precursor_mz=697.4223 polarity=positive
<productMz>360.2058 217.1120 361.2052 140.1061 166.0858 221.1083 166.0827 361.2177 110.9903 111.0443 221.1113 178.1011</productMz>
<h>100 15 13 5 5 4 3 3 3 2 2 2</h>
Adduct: [2M+Na]+
Formula: C18H28FN3O2
Rdbe: 6
Smiles: CC(C)CC(CO)NC(=O)NCC1CCN(c2ccc(F)cc2)C1
Name: 1-{[1-(4-fluorophenyl)pyrrolidin-3-yl]methyl}-3-(1-hydroxy-4-methylpentan-2-yl)urea
Instrument: Bruker timsTOF Pro 2
Collision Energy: 60 eV
Ccs: 256.8
